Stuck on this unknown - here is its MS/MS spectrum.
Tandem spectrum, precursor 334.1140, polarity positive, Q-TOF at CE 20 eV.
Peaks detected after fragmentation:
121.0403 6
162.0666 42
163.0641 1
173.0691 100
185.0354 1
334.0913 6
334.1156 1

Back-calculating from [M+Na]+, 334.1140 - 22.9892 yields a neutral mass of 311.1248 Da.
35 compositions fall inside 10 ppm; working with C15H16F3N3O (+0.7 ppm; RDBE 8).
Annotated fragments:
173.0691 C8H10N2NaO+, loss of C7H6F3N
121.0403 C6H5N2O+, loss of C9H11F3NNa
Putative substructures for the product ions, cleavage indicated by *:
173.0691 *Cc1ccc(C(=O)N(C)C)[nH]1
Everything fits CN(C)C(=O)c1ccc(CNc2ccc(C(F)(F)F)cc2)[nH]1, a C15H16F3N3O molecule.
